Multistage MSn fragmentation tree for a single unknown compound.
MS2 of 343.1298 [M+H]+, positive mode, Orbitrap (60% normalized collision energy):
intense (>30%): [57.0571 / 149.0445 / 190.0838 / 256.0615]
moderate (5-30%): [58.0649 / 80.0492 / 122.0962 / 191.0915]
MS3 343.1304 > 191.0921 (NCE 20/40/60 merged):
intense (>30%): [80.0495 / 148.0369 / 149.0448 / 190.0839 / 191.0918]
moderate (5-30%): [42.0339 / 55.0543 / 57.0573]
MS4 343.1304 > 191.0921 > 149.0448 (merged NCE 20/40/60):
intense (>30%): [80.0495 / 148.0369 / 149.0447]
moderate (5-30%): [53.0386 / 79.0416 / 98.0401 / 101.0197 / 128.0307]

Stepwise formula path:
C13H22F3N2O3S+ -(C4H10NO3S)-> C9H12F3N+ -(C3H6)-> C6H6F3N+
formula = C13H21F3N2O3S
smiles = FC(F)(F)C12CCCS(=O)(=O)C1CN(CC(=O)NC(C)C)C2
